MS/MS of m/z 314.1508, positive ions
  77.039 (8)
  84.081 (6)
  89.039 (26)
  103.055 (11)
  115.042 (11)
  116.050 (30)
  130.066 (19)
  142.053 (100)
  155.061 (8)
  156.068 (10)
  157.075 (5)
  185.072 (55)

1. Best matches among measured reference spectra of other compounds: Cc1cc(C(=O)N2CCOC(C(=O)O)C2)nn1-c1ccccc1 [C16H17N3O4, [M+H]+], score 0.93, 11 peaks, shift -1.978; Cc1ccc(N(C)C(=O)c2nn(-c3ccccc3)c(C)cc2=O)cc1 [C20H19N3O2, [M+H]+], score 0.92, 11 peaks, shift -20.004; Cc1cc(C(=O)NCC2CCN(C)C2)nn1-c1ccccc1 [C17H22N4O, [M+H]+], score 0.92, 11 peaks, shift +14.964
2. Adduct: [M+H]+
3. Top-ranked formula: C17H19N3O3
4. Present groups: carboxylic acid, amide, benzene ring, piperidine, pyrazole
5. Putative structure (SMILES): Cc1cc(C(=O)N2CCCCC2C(=O)O)nn1-c1ccccc1
6. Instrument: Bruker timsTOF Pro 2
7. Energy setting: 60 eV
8. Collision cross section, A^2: 175.6
